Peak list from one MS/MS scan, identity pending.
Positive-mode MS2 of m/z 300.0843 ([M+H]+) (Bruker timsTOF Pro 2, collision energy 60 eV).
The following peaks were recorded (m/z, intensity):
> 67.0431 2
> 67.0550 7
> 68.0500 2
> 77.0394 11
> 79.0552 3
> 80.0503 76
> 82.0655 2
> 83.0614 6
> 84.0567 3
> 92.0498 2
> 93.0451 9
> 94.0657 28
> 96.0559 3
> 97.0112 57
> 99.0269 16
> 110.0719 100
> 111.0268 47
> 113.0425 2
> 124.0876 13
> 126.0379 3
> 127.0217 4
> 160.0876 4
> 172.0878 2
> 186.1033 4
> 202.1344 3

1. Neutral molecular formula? C12H17N3O2S2
2. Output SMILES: Cc1cc(S(=O)(=O)Nc2cc(C(C)C)n[nH]2)sc1C
